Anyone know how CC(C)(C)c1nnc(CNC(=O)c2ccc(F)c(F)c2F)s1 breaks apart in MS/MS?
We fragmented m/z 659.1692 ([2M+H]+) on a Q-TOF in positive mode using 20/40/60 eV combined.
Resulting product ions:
Big peaks (>30%): 330.089 [C14H15F3N3OS+]. Mid-size peaks (5-30%): 159.005 [C7H2F3O+]. Small peaks (<5%): 155.064 [C7H11N2S+].
CCS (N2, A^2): 238.3
